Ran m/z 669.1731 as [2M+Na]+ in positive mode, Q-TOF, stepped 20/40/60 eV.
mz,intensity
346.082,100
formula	C12H16F3N3O2S
